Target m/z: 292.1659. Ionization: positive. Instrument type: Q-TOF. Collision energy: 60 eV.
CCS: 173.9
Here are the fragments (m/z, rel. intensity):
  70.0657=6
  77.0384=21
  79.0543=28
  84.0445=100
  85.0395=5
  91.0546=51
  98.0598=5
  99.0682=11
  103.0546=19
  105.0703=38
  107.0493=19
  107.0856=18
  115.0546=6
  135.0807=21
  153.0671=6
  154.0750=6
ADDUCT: [M+H]+
FORMULA: C15H21N3O3
GROUPS: amide; urea; benzene ring; pyrrolidine
SMILES: CCc1ccc(OCC(=O)NC2CCN(C(N)=O)C2)cc1
